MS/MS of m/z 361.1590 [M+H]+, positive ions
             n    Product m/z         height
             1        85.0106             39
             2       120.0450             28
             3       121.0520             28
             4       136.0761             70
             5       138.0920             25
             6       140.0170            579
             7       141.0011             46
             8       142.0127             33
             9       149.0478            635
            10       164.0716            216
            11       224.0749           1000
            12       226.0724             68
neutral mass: 360.1508
candidate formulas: C19H24N2O3S (+2.7 ppm), C16H26ClFN4S (-9.3 ppm), C15H26ClN4O2P (+9.8 ppm); 86 CHNOPSFCl formulas within 10 ppm
formula: C19H24N2O3S
fragments: 224.0749 C11H14NO2S+, 164.0716 C9H10NO2+, 149.0478 C8H7NO2+, 140.0170 C6H6NOS+, 136.0761 C8H10NO+
rdbe: 9
groups: amide; methoxy; benzene ring; thiophene
smiles: COc1ccccc1N(C)C(=O)c1sc(NC(=O)C(C)(C)C)cc1C
instrument: Bruker timsTOF Pro 2
collision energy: 40 eV
ccs: 187.4
